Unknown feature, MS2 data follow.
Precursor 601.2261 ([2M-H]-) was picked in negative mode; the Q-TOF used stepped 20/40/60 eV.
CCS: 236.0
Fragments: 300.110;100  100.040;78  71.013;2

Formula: C14H15N5O3. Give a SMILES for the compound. O=C(O)C1CN(C(=O)NCc2ccnc(-n3cccn3)c2)C1.
